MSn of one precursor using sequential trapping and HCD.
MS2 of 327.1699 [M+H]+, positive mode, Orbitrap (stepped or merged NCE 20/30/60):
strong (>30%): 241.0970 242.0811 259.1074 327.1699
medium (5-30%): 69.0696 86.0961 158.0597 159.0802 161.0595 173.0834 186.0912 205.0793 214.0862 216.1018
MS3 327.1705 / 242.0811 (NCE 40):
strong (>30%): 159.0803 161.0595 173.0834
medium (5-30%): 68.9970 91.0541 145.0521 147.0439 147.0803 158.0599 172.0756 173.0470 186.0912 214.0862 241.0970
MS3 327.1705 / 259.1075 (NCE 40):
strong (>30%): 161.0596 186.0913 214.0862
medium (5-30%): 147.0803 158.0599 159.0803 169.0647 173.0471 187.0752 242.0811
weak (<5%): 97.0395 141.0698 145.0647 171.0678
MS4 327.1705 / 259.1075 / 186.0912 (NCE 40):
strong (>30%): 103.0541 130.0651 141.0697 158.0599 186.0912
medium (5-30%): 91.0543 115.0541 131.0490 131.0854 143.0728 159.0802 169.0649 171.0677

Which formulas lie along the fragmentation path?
C19H23N2O3+, minus C5H11N gives C14H12NO3+
C19H23N2O3+, minus C5H8 gives C14H15N2O3+, minus C2H3NO2 gives C12H12NO+
Formula	C19H22N2O3
Smiles	CC1Cc2cc(-c3cc(CC(=O)NC4CCCC4)no3)ccc2O1
Name	N-cyclopentyl-2-(5-(2-methyl-2,3-dihydrobenzofuran-5-yl)isoxazol-3-yl)acetamide
